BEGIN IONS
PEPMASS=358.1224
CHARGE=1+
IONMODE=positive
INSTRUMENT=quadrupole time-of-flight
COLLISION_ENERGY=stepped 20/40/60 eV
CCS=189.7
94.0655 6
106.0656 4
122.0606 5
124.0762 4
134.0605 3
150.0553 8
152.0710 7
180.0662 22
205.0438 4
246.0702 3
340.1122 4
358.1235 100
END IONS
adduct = [M+H]+
formula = C18H19N3O3S
smiles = Cc1cc(C)c2nc(NC(=O)c3coc(C4CCOCC4)n3)sc2c1
